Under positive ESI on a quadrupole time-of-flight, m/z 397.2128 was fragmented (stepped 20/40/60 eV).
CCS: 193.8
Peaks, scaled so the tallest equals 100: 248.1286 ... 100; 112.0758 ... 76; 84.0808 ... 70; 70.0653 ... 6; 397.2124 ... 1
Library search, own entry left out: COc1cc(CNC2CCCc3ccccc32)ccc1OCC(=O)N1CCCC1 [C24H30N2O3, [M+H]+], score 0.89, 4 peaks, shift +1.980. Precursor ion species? [M+H]+. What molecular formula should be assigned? C23H28N2O4. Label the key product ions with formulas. 248.1286 C14H18NO3+, 112.0758 C6H10NO+, 84.0808 C5H10N+, 70.0653 C4H8N+. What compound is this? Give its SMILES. COc1cc(CNC2c3ccccc3CC2O)ccc1OCC(=O)N1CCCC1.
